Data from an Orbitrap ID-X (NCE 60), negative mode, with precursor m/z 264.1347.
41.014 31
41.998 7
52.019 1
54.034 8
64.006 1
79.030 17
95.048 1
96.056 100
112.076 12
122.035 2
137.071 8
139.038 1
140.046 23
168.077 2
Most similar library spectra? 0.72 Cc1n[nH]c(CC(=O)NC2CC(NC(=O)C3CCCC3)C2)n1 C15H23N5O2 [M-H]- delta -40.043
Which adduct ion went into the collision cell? [M-H]-
What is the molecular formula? C13H19N3O3
Characteristic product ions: 41.998 = cyanate
Suggested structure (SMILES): C1CC1C(C)C(=O)Nc1n[nH]c(C(=O)OCC)c1C
